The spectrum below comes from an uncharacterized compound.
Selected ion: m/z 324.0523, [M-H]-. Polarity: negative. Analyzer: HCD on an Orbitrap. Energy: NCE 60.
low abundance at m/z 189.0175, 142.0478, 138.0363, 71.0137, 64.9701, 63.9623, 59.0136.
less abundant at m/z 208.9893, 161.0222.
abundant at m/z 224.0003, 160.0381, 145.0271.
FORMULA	C12H14F3NO4S
SMILES	O=S(=O)(NCC1(O)CCOC1)c1ccc(C(F)(F)F)cc1
